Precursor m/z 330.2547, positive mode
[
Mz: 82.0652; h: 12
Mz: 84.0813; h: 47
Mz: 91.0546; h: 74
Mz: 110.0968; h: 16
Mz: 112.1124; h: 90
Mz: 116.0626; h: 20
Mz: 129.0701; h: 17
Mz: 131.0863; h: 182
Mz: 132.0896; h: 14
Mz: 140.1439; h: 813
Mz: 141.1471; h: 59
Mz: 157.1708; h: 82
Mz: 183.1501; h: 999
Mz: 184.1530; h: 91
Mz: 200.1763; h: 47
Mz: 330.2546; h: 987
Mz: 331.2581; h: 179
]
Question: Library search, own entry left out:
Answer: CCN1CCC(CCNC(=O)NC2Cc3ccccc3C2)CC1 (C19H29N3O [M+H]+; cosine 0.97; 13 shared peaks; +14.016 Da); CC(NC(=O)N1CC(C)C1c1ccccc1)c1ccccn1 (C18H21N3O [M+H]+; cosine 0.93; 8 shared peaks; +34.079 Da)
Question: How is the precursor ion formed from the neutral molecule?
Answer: [M+H]+
Question: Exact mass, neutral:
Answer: 329.2467
Question: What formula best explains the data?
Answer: C20H31N3O
Question: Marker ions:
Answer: 91.0546 = benzyl/tropylium, 84.0813 = tetrahydropyridinium (piperidine type)
Question: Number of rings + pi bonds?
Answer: 7
Question: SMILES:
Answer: CCN1CCC(CCNC(=O)NC2(C)Cc3ccccc3C2)CC1
Question: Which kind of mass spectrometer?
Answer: Bruker timsTOF Pro 2
Question: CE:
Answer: 20/40/60 eV combined
Question: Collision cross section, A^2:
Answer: 178.1
